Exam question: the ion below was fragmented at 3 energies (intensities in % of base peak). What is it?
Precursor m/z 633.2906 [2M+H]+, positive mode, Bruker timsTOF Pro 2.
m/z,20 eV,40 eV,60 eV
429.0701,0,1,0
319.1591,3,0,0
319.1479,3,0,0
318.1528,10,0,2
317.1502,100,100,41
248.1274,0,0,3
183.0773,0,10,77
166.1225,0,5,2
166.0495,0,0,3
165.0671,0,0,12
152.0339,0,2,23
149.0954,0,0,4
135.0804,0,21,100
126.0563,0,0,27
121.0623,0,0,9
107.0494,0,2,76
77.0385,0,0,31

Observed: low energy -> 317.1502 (C17H21N2O4+) base peak; high energy -> 135.0804 (C9H11O+) base peak.
{"formula": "C17H20N2O4", "smiles": "COc1cc(=O)[nH]cc1C(=O)N(C)C(C)Cc1ccc(O)cc1", "name": "N-[1-(4-hydroxyphenyl)propan-2-yl]-4-methoxy-N-methyl-6-oxo-1,6-dihydropyridine-3-carboxamide"}
